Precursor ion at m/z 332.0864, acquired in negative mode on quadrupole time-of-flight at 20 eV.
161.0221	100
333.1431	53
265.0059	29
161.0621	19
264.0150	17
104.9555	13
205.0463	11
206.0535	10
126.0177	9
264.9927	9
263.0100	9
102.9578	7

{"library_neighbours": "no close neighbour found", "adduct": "[M+HCOO]-", "neutral_mass": "287.0882", "candidate_formulas": "C12H12F3N3O2 (+0.1 ppm), C12H15F2N3OS (-7.6 ppm), C10H11F6N3 (+8.6 ppm); 34 CHNOPSFCl formulas within 10 ppm", "formula": "C12H12F3N3O2", "smiles": "OC(COc1cccc(C(F)(F)F)c1)Cn1cnnc1"}
